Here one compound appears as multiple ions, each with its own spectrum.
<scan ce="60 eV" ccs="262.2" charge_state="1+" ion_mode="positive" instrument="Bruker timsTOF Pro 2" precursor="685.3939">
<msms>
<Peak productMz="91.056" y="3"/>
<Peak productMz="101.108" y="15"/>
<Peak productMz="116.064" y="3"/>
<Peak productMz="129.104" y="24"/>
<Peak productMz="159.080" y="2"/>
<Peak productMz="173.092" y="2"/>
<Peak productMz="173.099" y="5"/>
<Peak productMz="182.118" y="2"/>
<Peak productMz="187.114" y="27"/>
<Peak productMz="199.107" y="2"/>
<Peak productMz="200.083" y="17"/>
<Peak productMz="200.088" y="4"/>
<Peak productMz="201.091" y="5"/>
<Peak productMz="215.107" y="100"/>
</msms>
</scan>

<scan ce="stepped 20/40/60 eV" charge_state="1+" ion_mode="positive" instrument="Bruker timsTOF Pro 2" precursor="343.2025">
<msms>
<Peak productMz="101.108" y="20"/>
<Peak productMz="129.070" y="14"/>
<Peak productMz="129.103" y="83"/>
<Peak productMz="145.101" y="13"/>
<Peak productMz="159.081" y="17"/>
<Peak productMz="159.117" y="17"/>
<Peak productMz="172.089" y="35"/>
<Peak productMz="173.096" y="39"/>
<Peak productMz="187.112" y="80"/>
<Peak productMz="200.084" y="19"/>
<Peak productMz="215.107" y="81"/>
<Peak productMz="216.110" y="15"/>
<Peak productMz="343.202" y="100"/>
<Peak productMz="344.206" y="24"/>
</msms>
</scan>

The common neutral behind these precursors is 342.1933 from 685.3939 as [2M+H]+, 342.1952 from 343.2025 as [M+H]+.
- Empirical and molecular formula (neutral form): C20H26N2O3
- Which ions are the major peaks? from the [2M+H]+ precursor, 187.114 C13H15O+; 173.099 C12H13O+; 129.104 C6H13N2O+; 116.064 C9H8+; 101.108 C5H13N2+
- SMILES: Cc1cc2c(cc1C)C1(CCO2)CC1C(=O)N1CCCN(C)C(=O)C1
